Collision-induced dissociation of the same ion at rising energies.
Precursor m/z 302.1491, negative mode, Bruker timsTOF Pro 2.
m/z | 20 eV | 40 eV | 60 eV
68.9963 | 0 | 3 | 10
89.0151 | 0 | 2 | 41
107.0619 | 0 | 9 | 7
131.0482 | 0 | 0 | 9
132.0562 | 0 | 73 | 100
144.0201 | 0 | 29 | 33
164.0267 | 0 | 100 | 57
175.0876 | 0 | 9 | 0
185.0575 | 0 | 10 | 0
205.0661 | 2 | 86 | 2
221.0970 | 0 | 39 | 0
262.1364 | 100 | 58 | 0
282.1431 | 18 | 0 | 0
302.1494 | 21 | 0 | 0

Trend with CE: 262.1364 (C14H17FN3O-) dominant early, 132.0562 (C7H6N3-) dominant late.
So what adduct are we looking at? [M-H]-. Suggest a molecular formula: C14H20F3N3O. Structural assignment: CC(C)(C)CC(NC(=O)c1cc(C2CC2)[nH]n1)C(F)(F)F.
